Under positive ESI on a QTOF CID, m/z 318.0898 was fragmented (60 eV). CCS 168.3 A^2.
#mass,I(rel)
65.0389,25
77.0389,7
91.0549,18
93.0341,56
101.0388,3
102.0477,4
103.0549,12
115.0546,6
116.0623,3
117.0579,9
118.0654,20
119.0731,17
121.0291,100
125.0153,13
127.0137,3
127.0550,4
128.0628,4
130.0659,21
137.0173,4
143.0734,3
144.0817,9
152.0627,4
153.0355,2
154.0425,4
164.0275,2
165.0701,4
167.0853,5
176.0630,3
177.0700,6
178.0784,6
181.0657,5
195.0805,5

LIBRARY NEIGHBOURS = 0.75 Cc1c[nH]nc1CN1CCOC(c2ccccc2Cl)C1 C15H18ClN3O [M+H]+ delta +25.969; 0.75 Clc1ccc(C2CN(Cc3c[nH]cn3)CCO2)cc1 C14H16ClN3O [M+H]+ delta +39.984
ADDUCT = [M+H]+
NEUTRAL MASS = 317.0819
CANDIDATE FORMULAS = C9H18Cl2FN5O2 (+1.2 ppm), C17H16ClNO3 (+2.1 ppm), C7H14ClF2N7O3 (+3.3 ppm), C12H16FN3O4S (-6.4 ppm); 60 CHNOPSFCl formulas within 10 ppm
FORMULA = C17H16ClNO3
FRAGMENTS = 130.0659 C9H8N+, 125.0153 C7H6Cl+, 121.0291 C7H5O2+, 119.0731 C8H9N+, 118.0654 C8H8N+, 93.0341 C6H5O+, 91.0549 C7H7+, 65.0389 C5H5+
DIAGNOSTIC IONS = 125.0153 = chlorobenzyl; 91.0549 = benzyl/tropylium; 77.0389 = phenyl
SMILES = O=C(c1ccccc1O)N1CCOC(c2ccccc2Cl)C1
NAME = 2-[2-(2-chlorophenyl)morpholine-4-carbonyl]phenol
